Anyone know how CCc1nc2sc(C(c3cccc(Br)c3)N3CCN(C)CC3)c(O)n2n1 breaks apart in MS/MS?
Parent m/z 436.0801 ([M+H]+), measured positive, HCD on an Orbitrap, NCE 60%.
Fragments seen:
56.049 78 C3H6N+
58.065 138 C3H8N+
99.092 40 C5H11N2+
101.107 561 C5H13N2+
174.025 999
238.916 29
307.985 154 C12H11BrN3S+
335.980 62 C13H11BrN3OS+
